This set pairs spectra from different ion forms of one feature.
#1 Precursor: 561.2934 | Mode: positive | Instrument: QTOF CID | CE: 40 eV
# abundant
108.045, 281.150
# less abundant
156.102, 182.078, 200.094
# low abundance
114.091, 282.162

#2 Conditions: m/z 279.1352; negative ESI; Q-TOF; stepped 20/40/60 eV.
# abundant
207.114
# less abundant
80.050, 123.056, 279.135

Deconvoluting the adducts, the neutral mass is 280.1431 from 561.2934 as [2M+H]+; 280.1425 from 279.1352 as [M-H]-.
{"formula": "C14H20N2O4", "fragments": "from the [2M+H]+ precursor, 281.150 C14H21N2O4+; 156.102 C8H14NO2+; 114.091 C6H12NO+; 108.045 C6H6NO+", "smiles": "Cn1cccc1C(=O)N(CCC(=O)O)CC1CCCO1"}
